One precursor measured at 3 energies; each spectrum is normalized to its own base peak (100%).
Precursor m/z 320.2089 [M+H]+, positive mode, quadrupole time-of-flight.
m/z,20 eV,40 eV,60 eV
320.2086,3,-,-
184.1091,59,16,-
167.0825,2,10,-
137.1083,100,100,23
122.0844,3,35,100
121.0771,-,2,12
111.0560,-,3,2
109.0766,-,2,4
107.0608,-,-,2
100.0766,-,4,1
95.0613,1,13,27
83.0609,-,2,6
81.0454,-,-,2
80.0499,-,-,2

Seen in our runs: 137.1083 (C8H13N2+) tops the low-energy scan, 122.0844 (C7H10N2+) tops the high-energy scan.
- Peak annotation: 184.1091 C8H14N3O2+; 137.1083 C8H13N2+; 122.0844 C7H10N2+; 121.0771 C7H9N2+; 95.0613 C5H7N2+
- Neutral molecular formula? C16H25N5O2
- In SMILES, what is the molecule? Cc1noc(C2CCC(CNCc3c[nH]nc3C(C)(C)C)O2)n1
